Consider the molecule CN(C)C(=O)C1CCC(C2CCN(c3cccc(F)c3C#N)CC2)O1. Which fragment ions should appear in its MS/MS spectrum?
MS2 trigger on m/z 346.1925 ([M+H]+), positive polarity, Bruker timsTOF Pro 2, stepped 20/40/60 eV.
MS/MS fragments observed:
m=72.0441;h=13 [C3H6NO+] m=79.0539;h=5 [C6H7+] m=91.0544;h=5 [C7H7+] m=107.0857;h=7 [C8H11+] m=122.0401;h=6 [C7H5FN+] m=147.0358;h=5 [C8H4FN2+] m=149.0515;h=63 [C8H6FN2+] m=163.0673;h=5 [C9H8FN2+] m=180.1388;h=15 [C11H18NO+] m=198.1493;h=26 [C11H20NO2+] m=200.0821;h=4 m=201.0833;h=4 [C12H10FN2+] m=212.0864;h=3 [C14H11FN+] m=255.1293;h=3 [C16H16FN2+] m=273.1402;h=11 [C16H18FN2O+] m=346.1934;h=100 [C19H25FN3O2+]
